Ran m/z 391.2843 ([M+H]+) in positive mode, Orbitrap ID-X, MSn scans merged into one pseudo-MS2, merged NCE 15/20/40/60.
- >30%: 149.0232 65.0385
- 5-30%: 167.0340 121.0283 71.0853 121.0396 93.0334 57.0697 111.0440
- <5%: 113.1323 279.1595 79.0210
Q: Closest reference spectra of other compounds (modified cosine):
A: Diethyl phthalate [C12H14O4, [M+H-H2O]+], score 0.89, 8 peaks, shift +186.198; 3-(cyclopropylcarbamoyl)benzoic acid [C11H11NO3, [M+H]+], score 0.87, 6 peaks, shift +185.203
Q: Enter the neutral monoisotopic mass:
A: 390.2770
Q: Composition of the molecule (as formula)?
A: C24H38O4
Q: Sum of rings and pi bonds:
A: 6
Q: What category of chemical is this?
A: Benzene and substituted derivatives
Q: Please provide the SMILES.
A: CCCCCCCCOC(=O)c1ccccc1C(=O)OCCCCCCCC
Q: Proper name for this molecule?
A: Dioctyl phthalate
